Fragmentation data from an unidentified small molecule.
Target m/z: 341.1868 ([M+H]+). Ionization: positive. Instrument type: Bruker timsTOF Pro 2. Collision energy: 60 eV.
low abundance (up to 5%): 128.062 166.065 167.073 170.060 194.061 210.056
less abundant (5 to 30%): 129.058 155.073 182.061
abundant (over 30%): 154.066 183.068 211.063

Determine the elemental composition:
C20H24N2O3
Top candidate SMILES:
C1C(CO)C(C)CN1C(=O)c1ccccc1Nc1ccccc1OC
